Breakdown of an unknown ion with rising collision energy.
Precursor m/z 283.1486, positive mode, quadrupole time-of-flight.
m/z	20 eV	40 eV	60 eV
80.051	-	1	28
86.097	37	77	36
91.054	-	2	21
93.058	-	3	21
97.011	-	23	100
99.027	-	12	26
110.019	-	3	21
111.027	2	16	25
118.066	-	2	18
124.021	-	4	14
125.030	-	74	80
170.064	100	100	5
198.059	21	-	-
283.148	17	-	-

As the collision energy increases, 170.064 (C8H12NOS+) gives way to 97.011 (C5H5S+) as the dominant ion.
1. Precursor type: [M+H]+
2. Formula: C14H22N2O2S
3. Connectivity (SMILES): CC(C)CC(N)C(=O)N1CCOC(c2cccs2)C1
4. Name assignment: (2S)-2-amino-4-methyl-1-[2-(thiophen-2-yl)morpholin-4-yl]pentan-1-one
